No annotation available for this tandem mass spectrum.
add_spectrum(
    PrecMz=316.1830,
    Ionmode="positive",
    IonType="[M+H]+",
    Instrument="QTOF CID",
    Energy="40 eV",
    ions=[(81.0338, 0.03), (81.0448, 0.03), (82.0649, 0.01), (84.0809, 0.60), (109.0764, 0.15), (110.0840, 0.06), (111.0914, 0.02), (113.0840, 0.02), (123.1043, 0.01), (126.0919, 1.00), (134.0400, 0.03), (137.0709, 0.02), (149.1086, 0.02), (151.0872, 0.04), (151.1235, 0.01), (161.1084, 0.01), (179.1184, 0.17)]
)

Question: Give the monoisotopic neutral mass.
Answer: 315.1747
Question: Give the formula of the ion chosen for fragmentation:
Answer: C18H23FN3O+
Question: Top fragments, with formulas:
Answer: 179.1184 C10H15N2O+; 126.0919 C7H12NO+; 110.0840 C6H10N2+; 109.0764 C6H9N2+; 84.0809 C5H10N+
Question: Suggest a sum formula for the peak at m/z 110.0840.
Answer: C6H10N2+
Question: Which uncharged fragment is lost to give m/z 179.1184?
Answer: C8H8FN
Question: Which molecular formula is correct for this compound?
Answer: C18H22FN3O
Question: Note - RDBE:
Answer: 9
Question: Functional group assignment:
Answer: amide; tertiary amine; nitrile; benzene ring; pyrrolidine; aryl fluoride
Question: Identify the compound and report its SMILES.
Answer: CC(=O)N(CC1CCCN1Cc1ccc(C#N)cc1F)C1CC1
